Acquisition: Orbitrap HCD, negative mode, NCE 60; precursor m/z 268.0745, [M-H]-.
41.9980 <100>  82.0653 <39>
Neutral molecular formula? C13H16ClNO3. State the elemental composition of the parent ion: C13H15ClNO3-. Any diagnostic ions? 41.9980 = cyanate. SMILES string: CC(C)CC(NC(=O)c1ccccc1Cl)C(=O)O.
